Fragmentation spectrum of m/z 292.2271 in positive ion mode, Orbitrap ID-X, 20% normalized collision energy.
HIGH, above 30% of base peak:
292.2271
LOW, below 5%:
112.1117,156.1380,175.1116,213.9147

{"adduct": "[M+H]+", "formula": "C18H29NO2", "smiles": "Cc1cc(C)c(C)c(OCC(O)CN2CCCCC2C)c1", "name": "3-(2-Methyl-1-piperidyl)-1-(2,3,5-trimethylphenoxy)-2-propanol"}
